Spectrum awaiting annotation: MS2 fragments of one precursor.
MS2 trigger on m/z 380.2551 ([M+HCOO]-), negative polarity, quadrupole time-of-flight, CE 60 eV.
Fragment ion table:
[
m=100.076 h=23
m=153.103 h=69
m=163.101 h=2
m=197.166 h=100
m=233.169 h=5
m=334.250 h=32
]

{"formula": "C19H33N3O2", "smiles": "CC(C)(C)C(=O)NC1CCCC1CNC(=O)C1CN2CCC1CC2", "name": "N-{[2-(2,2-dimethylpropanamido)cyclopentyl]methyl}-1-azabicyclo[2.2.2]octane-3-carboxamide"}
